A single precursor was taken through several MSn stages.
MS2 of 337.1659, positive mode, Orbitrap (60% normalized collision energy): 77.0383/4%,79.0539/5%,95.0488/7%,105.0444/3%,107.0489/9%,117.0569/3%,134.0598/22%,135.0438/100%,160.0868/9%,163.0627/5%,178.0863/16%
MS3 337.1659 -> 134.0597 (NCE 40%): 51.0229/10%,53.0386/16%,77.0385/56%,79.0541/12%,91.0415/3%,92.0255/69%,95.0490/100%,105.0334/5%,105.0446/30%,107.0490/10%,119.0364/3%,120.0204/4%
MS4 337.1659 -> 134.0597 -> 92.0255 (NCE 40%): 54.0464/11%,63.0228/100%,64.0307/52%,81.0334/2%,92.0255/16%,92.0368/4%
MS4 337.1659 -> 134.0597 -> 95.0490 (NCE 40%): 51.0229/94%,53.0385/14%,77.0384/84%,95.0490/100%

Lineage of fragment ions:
C19H21N4O2+ -(C11H13N3O)-> C8H8NO+ -(C2H4N)-> C6H4O+
C19H21N4O2+ -(C11H13N3O)-> C8H8NO+ -(C2HN)-> C6H7O+
1. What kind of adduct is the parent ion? [M+H]+
2. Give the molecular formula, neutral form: C19H20N4O2
3. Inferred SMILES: COc1ccccc1C(=O)NCCn1nc(-c2cccnc2)cc1C
